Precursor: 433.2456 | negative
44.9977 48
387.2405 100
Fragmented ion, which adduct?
[M+HCOO]-
Molecular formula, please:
C21H32N4O3
What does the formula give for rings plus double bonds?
8
What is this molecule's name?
N-(3-{[({[1-(morpholin-4-yl)cyclohexyl]methyl}carbamoyl)amino]methyl}phenyl)acetamide
Assigned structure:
CC(=O)Nc1cccc(CNC(=O)NCC2(N3CCOCC3)CCCCC2)c1
Which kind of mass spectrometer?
Orbitrap ID-X
Energy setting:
NCE 20
